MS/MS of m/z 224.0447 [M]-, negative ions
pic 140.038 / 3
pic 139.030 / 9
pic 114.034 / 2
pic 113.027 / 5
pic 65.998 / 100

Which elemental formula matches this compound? C10H4N6O
What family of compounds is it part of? Organic oxygen compounds > Organooxygen compounds > Carbonyl compounds
Translate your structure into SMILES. O=C1c2ccccc2-c2nn3nnnc3nc21
Which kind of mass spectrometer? Orbitrap ID-X
Collision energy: NCE 60
